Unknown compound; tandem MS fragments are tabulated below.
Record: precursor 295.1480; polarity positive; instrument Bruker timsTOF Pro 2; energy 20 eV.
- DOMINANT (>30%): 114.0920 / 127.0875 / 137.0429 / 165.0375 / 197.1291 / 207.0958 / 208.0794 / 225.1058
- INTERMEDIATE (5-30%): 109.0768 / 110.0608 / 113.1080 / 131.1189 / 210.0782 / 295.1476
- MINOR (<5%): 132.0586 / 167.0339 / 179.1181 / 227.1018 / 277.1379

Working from [M+H]+: M = 295.1480 - 1.0073 = 294.1407 Da.
Filtering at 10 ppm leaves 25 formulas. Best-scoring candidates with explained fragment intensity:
C15H22N2O2S +1.8 ppm, 98%
C12H20F2N2O4 +5.5 ppm, 92%
C8H19FN8OS +7.0 ppm, 97%
C15H19FN2O3 +9.4 ppm, 70%
Result: C15H22N2O2S (+1.8 ppm, RDBE 6). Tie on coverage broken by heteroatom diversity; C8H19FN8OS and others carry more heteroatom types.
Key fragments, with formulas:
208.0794 C11H14NOS+, loss of C4H9NO
207.0958 C11H15N2S+, loss of C4H8O2
197.1291 C10H17N2O2+, loss of C5H6S
165.0375 C9H9OS+, loss of C6H14N2O
114.0920 C6H12NO+, loss of C9H11NOS
Candidate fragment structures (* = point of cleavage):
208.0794 *CCNC(=O)C1CC1c1ccc(C)s1
197.1291 *C1CC1C(=O)NCCNC(=O)C(C)C
165.0375 *C(=O)C1CC1c1ccc(C)s1
114.0920 *CCNC(=O)C(C)C
The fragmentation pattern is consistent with CC(C)C(=O)NCCNC(=O)C1CC1c1ccc(C)s1, formula C15H22N2O2S.
